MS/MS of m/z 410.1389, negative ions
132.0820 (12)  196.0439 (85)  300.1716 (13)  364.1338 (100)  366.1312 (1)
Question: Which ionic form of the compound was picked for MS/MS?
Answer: [M+HCOO]-
Question: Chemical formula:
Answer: C17H23N3O4S
Question: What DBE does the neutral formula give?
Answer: 8
Question: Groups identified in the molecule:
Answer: lactam; sulfone; urea; benzene ring
Question: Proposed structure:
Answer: CC(CN1CCCC1=O)NC(=O)N1CCS(=O)(=O)c2ccccc2C1
Question: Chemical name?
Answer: 1,1-dioxo-N-[1-(2-oxopyrrolidin-1-yl)propan-2-yl]-2,3,4,5-tetrahydro-1lambda6,4-benzothiazepine-4-carboxamide
Question: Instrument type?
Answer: Bruker timsTOF Pro 2
Question: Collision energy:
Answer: 20 eV
Question: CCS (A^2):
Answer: 189.7
